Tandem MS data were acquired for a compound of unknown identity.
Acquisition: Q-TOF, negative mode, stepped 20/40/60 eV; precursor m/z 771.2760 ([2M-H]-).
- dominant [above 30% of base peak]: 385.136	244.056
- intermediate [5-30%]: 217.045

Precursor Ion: C38H43N8O6S2-
Fragments: 217.045 C11H9N2OS-
Formula: C19H22N4O3S
Smiles: CC(NC(=O)Nc1nc(-c2ccc3c(c2)CCC(=O)N3)cs1)C1CCOC1
